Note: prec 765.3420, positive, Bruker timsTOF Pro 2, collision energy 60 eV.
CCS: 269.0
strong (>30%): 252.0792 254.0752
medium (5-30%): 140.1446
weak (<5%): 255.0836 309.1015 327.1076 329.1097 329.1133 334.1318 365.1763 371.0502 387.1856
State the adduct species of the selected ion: [2M+H]+. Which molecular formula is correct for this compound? C19H27ClN2O4. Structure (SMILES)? c1cc(NC(=O)CC(C)(C)C)cc(C(=O)N(CC(=O)O)C(C)CC)c1Cl.
